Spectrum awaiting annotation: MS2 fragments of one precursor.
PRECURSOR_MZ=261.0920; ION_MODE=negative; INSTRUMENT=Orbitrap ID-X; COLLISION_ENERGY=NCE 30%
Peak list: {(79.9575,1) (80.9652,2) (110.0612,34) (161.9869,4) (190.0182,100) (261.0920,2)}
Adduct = [M-H]-
Neutral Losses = C4H9N (pyrrolidine) to 190.0182
Formula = C10H18N2O4S
Smiles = O=C(O)C1CCC(NS(=O)(=O)N2CCCC2)C1
